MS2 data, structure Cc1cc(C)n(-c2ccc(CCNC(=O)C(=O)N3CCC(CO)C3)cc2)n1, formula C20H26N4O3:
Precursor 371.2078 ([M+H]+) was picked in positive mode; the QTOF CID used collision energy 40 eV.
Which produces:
# small peaks
84.0817 [C5H10N+], 85.0657 [C5H9O+], 102.0921 [C5H12NO+]
# mid-size peaks
128.0712 [C6H10NO2+], 186.1161 [C12H14N2+], 199.1237 [C13H15N2+], 371.2083 [C20H27N4O3+]
# big peaks
242.1295 [C14H16N3O+]
Ion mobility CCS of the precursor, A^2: 181.8
